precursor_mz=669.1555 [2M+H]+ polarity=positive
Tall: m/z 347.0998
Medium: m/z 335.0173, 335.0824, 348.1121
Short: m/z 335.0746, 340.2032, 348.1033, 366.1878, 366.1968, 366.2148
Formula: C14H14N4O4S
Instrument: Bruker timsTOF Pro 2
Collision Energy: 20 eV
Ccs: 247.1
